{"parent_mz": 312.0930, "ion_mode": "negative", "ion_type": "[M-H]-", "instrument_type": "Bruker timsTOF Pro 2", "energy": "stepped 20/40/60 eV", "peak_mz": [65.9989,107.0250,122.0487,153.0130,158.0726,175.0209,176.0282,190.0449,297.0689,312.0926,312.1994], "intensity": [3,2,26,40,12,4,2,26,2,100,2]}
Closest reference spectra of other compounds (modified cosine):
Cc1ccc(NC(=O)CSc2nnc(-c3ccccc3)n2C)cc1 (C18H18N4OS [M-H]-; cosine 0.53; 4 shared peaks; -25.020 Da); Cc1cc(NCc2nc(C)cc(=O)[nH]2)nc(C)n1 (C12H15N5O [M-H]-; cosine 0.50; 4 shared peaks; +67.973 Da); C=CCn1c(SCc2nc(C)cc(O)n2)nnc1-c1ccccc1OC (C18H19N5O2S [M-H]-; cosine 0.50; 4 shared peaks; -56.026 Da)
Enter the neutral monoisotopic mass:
313.0997
Neutral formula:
C15H15N5OS
Elucidated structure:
Cc1cc(O)nc(CSc2nnc(-c3ccccc3)n2C)n1
